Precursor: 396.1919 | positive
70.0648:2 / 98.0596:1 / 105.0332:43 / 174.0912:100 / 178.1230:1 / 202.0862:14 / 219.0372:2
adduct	[M+H]+
candidate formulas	C22H25N3O4 (+0.3 ppm), C17H28F3N3O2S (-2.0 ppm), C19H26FN3O5 (-2.6 ppm), C11H28ClF2N7O4 (-3.3 ppm), C17H34ClN3OS2 (+3.6 ppm); 44 CHNOPSFCl formulas within 5 ppm
formula	C22H25N3O4
fragments	202.0862 C12H12NO2+; 174.0912 C11H12NO+; 105.0332 C7H5O+
diagnostic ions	105.0332 = benzoyl; 70.0648 = pyrrolinium (proline/pyrrolidine immonium)
smiles	O=C(NC1CCN(C(=O)c2ccoc2)CC1)C1CCCN1C(=O)c1ccccc1
instrument	Orbitrap ID-X
collision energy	NCE 30
